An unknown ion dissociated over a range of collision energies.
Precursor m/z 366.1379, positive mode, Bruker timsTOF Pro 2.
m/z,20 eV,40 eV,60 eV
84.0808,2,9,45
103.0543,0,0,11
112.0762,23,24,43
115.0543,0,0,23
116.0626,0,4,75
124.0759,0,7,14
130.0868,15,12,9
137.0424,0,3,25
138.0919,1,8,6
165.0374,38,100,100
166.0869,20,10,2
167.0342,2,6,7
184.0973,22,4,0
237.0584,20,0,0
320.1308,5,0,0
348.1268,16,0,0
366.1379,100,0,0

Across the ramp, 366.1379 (C18H24NO5S+) is the base peak at the low end and 165.0374 (C9H9OS+) at the high end.
Selected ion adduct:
[M+H]+
Which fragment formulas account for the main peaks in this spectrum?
348.1268 C18H22NO4S+; 237.0584 C12H13O3S+; 184.0973 C9H14NO3+; 166.0869 C9H12NO2+; 165.0374 C9H9OS+; 137.0424 C8H9S+; 130.0868 C6H12NO2+; 124.0759 C7H10NO+
MolecularFormula:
C18H23NO5S
Canonical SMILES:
c1c(S(=O)(=O)CCC(=O)N2CCCC(C(=O)O)C2)ccc2c1CCC2
Name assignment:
1-[3-(2,3-dihydro-1H-indene-5-sulfonyl)propanoyl]piperidine-3-carboxylic acid
